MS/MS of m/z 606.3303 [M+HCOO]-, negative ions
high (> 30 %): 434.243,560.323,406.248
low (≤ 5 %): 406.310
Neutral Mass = 561.3315
Formula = C32H43N5O4
Neutral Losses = CH2O2 (formic acid from the adduct) to 560.323
Smiles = C1CC2CCC(C(=O)NC(c3ccccc3)c3ccccc3)N2C(=O)C(NC(=O)C(C)NC)CN1C(=O)CC(C)C
Instrument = Orbitrap ID-X
Collision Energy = NCE 20%
